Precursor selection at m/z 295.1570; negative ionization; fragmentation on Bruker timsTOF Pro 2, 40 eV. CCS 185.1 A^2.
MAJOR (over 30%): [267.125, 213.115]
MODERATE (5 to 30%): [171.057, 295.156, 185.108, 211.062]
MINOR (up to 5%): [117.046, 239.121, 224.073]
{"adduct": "[M-H]-", "neutral_mass": "296.1637", "formula": "C17H20N4O", "rdbe": "10", "smiles": "N(C(=O)C1CCC1)c1ccc(-c2nnc3n2CCCC3)cc1"}
